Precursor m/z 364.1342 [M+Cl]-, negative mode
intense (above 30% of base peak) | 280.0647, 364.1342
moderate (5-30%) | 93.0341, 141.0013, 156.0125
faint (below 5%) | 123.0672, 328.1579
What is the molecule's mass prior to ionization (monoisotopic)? 329.1652. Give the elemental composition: C17H20FN5O. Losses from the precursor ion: ClH (hydrogen chloride) to 328.1579. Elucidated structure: O=C(NCC1(Cc2ccc(F)cc2)CC1)N1CCn2ncnc2C1. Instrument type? Orbitrap ID-X. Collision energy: merged NCE 15/20/60.
